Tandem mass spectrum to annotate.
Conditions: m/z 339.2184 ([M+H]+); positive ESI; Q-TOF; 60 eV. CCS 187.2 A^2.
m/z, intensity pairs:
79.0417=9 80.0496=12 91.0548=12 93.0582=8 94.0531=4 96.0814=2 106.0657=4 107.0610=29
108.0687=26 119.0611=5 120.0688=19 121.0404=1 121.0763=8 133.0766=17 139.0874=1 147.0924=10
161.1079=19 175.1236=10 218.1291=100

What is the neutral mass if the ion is [M+H]+? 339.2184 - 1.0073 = 338.2111 Da.
Taking C20H26N4O from the 26 candidates at 10 ppm (+1.4 ppm error, RDBE 10).
Taking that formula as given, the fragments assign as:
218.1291 C12H16N3O+, loss of C8H11N
161.1079 C10H13N2+, loss of C10H14N2O
133.0766 C8H9N2+, loss of C12H18N2O
120.0688 C7H8N2+, loss of C13H19N2O
108.0687 C6H8N2+, loss of C14H19N2O
107.0610 C6H7N2+, loss of C14H20N2O
80.0496 C5H6N+, loss of C15H21N3O
Substructure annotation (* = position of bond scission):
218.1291 *C(=O)NCC1CCN(c2ccncc2)CC1
161.1079 *C1CCN(c2ccncc2)CC1
80.0496 *c1ccncc1
Compound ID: 3-benzyl-3-methyl-1-{[1-(pyridin-4-yl)piperidin-4-yl]methyl}urea; molecular formula C20H26N4O; SMILES CN(Cc1ccccc1)C(=O)NCC1CCN(c2ccncc2)CC1
Alternative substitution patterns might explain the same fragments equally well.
